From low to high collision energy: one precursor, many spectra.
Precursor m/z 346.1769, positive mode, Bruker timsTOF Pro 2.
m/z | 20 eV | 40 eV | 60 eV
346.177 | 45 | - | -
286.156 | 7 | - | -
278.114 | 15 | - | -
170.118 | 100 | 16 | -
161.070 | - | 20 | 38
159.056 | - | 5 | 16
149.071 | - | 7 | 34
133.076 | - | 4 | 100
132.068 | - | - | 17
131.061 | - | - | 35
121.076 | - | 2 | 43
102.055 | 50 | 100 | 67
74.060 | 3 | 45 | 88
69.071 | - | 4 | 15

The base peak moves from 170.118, C9H16NO2+, at the lowest energy to 133.076, C8H9N2+, at the highest.
{"adduct": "[M+H]+", "formula": "C18H23N3O4", "smiles": "COC(=O)CN(CC(=O)N1CC(=O)Nc2ccccc21)C1CCCC1"}
